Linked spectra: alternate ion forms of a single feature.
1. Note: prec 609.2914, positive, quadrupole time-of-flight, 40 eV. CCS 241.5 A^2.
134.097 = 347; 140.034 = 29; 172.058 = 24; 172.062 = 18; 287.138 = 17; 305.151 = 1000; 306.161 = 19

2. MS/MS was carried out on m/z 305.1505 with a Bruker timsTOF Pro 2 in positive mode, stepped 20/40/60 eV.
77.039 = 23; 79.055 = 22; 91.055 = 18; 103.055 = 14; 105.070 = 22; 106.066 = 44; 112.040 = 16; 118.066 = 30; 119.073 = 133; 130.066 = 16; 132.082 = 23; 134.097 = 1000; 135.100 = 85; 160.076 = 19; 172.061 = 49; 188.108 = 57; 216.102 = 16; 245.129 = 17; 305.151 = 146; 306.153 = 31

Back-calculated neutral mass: 304.1421 from 609.2914 as [2M+H]+; 304.1432 from 305.1505 as [M+H]+.
Top-ranked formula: C16H20N2O4
Label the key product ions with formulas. from the [M+H]+ precursor, 188.108 C12H14NO+, 172.061 C7H10NO4+, 134.097 C9H12N+, 119.073 C8H9N+, 106.066 C7H8N+
In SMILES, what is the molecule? CCc1ccc(N2CC(C(=O)NCC(=O)OC)CC2=O)cc1
